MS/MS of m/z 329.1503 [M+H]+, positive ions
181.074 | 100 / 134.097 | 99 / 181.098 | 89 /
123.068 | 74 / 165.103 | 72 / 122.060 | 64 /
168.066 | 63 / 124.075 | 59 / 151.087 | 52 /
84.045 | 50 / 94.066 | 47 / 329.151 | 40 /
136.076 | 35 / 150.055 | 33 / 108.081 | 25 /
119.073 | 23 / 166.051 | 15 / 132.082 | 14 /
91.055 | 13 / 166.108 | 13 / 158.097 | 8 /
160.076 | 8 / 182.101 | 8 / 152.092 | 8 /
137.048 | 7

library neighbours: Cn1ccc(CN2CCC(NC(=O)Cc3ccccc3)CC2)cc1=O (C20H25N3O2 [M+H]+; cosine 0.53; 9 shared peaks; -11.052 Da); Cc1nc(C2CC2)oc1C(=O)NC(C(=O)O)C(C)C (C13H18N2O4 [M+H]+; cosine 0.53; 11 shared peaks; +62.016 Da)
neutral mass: 328.1423
candidate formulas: C12H26Cl2N4O2 (-0.8 ppm), C9H22FN6O4P (+1.8 ppm), C18H20N2O4 (+2.2 ppm), C19H21FN2S (+6.3 ppm), C11H25FN4O2S2 (+8.3 ppm); 50 CHNOPSFCl formulas within 10 ppm
formula: C18H20N2O4
fragments: 181.098 C9H13N2O2+, 165.103 C9H13N2O+, 151.087 C8H11N2O+, 134.097 C9H12N+, 124.075 C7H10NO+, 123.068 C7H9NO+, 122.060 C7H8NO+, 84.045 C4H6NO+
smiles: Cc1nc(C2CC2)oc1C(=O)N(C)C(Cc1ccccc1)C(=O)O
instrument: Bruker timsTOF Pro 2
collision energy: 40 eV
ccs: 176.6
